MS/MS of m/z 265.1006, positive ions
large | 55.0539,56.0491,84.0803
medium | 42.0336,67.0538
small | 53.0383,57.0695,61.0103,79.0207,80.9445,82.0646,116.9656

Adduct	[M+H]+
Neutral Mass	264.0932
Formula	C13H16N2O2S
Precursor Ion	C13H17N2O2S+
Smiles	COc1ccc2nc(OC3CCNCC3)sc2c1
Instrument	Orbitrap ID-X
Collision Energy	NCE 60%
